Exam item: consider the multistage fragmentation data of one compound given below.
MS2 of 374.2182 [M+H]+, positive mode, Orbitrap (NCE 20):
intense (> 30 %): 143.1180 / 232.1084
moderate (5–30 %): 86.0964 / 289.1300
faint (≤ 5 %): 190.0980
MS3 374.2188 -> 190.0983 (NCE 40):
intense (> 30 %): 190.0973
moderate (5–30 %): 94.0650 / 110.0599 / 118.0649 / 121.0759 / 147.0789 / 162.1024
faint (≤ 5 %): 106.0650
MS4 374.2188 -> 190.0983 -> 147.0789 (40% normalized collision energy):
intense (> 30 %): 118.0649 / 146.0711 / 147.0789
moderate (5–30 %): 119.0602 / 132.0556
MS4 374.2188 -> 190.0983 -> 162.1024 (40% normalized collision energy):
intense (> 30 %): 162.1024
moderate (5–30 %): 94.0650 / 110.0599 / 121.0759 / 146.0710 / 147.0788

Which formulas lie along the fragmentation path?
C19H28N5O3+ -(C9H16N2O2)-> C10H12N3O+ -(C2H3O)-> C8H9N3+
C19H28N5O3+ -(C9H16N2O2)-> C10H12N3O+ -(CO)-> C9H12N3+
Assigned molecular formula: C19H27N5O3. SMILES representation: Cc1nn(C)c2[nH]c(=O)c(CCC(=O)NCC(=O)N3CCCCC3)c(C)c12.
